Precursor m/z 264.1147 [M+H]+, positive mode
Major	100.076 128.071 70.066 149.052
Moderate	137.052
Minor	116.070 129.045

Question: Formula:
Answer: C13H14FN3O2
Question: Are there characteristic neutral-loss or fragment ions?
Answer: 70.066 = pyrrolinium (proline/pyrrolidine immonium)
Question: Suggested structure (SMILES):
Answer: O=C(O)C1CCCN1Cc1nc2c(F)cccc2[nH]1
Question: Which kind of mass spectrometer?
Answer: Bruker timsTOF Pro 2
Question: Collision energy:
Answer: 40 eV
Question: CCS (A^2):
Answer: 156.3
